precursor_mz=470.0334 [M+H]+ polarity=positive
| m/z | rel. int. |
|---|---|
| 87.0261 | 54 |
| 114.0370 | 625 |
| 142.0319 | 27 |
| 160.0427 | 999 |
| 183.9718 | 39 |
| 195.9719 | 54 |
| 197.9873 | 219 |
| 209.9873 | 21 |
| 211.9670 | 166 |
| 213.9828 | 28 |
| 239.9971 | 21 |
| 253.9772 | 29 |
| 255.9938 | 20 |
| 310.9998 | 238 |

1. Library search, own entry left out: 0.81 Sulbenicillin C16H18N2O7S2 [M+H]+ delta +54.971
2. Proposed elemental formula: C19H17Cl2N3O5S
3. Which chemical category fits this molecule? Carboxylic acids and derivatives / Amino acids, peptides, and analogues
4. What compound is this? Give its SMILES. Cc1onc(-c2c(Cl)cccc2Cl)c1C(=O)NC1C(=O)N2C1SC(C)(C)C2C(=O)O
5. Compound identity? dicloxacillin
6. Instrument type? Orbitrap ID-X
7. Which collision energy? stepped or merged NCE 15/20/60
